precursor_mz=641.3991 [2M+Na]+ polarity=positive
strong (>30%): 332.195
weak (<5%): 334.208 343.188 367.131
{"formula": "C16H27N3O3", "fragments": "332.195 C16H27N3NaO3+", "instrument": "Bruker timsTOF Pro 2", "collision_energy": "40 eV", "ccs": "254.3"}
